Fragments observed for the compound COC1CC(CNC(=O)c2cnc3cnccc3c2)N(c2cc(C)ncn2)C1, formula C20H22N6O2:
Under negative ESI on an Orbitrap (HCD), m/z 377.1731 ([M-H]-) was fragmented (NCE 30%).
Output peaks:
41.9980:17[CNO-] 108.0562:52[C5H6N3-] 129.0453:59[C8H5N2-] 134.0717:18[C7H8N3-] 172.0509:67[C9H6N3O-] 185.0586:49 198.0666:33[C11H8N3O-] 215.0928:8[C11H11N4O-] 345.1463:100[C19H17N6O-] 377.1716:13[C20H21N6O2-]
